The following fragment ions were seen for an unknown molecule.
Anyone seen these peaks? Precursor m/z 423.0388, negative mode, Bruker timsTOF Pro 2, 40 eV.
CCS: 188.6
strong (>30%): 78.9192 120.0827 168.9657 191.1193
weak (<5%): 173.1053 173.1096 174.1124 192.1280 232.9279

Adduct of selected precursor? [M-H]-. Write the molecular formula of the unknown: C18H21BrN2O3S. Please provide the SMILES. Cc1cccc(C)c1NC(=O)CN(C)S(=O)(=O)Cc1cccc(Br)c1.
